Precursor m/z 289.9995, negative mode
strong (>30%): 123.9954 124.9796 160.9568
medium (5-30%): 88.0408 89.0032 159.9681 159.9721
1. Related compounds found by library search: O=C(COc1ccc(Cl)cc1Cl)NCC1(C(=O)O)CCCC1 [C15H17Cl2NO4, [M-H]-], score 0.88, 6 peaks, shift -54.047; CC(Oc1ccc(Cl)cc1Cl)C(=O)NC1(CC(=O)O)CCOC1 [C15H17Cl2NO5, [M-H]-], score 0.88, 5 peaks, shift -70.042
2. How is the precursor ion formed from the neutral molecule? [M-H]-
3. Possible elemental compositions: C11H11Cl2NO4 (+0.9 ppm), C15H5ClF3N (+1.8 ppm), C7H4ClF2N7O2 (-5.3 ppm); 53 CHNOPSFCl formulas within 10 ppm
4. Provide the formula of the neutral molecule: C11H11Cl2NO4
5. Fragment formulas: 160.9568 C6H3Cl2O-; 124.9796 C6H2ClO-; 88.0408 C3H6NO2-
6. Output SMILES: O=C(O)CCNC(=O)COc1ccc(Cl)cc1Cl
7. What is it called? 3-[2-(2,4-dichlorophenoxy)acetamido]propanoic acid
8. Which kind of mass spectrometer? Bruker timsTOF Pro 2
9. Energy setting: 60 eV
10. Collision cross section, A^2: 164.3
